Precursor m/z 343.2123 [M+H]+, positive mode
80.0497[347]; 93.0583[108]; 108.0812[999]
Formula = C19H26N4O2
Rdbe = 9
Smiles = c1cc(NC(=O)CN(C)Cc2ccn(CC)c2)ccc1C(=O)N(C)C
Instrument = Bruker timsTOF Pro 2
Collision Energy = 60 eV
Ccs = 273.9
